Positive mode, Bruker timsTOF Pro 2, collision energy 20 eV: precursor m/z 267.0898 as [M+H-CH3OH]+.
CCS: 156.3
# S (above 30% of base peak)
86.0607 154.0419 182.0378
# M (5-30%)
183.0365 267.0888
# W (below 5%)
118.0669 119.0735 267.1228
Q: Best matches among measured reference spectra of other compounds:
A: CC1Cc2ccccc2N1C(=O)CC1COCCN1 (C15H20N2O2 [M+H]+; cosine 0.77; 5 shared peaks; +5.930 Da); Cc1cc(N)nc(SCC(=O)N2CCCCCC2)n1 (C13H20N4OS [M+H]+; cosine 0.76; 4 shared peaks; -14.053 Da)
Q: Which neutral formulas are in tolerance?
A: C14H19ClN2O3 (+1.1 ppm), C15H14F4N2 (-1.9 ppm), C12H24ClO4P (-4.5 ppm); 37 CHNOPSFCl formulas within 10 ppm
Q: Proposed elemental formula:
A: C14H19ClN2O3
Q: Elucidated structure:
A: COC(CNC(=O)C1COCCN1)c1ccccc1Cl
